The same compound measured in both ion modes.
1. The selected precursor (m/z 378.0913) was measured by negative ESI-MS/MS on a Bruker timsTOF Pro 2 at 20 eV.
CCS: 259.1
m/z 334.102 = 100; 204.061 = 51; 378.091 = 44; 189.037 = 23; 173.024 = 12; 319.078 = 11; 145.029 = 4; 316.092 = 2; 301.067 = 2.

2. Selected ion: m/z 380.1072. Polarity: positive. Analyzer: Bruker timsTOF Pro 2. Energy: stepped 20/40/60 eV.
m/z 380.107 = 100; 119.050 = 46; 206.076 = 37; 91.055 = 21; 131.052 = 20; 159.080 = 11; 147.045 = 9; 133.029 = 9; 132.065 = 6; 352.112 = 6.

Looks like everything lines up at 379.0986 from 378.0913 as [M-H]-; 379.0999 from 380.1072 as [M+H]+ neutral.
FORMULA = C20H17N3O3S
FRAGMENTS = from the [M-H]- precursor, 334.102 C19H16N3OS-; 204.061 C10H10N3S-; 173.024 C10H5O3-; 145.029 C9H5O2-
SMILES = CSc1cnn(-c2ccccc2)c1NC(=O)C1Cc2ccccc2C(=O)O1
